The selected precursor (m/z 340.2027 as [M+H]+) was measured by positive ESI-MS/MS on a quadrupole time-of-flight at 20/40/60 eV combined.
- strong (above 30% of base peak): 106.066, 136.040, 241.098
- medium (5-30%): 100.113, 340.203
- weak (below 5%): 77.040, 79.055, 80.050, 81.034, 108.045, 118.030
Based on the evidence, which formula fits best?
C20H25N3O2
What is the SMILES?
Cc1cc(=O)[nH]cc1C(=O)Nc1ccc(CN2CCCCCC2)cc1
